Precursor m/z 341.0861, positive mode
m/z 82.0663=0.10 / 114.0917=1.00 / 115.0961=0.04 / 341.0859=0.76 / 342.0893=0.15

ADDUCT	[M+H]+
FORMULA	C15H21BrN2O2
FRAGMENTS	114.0917 C6H12NO+, 82.0663 C5H8N+
RDBE	6
GROUPS	amide; methoxy; tertiary amine; benzene ring; pyrrolidine; aryl bromide
SMILES	COC1CC(C(=O)NCc2cc(Br)ccc2C)N(C)C1
NAME	(2S,4S)-N-[(5-bromo-2-methylphenyl)methyl]-4-methoxy-1-methylpyrrolidine-2-carboxamide
INSTRUMENT	Bruker timsTOF Pro 2
COLLISION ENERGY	20 eV
CCS	172.7
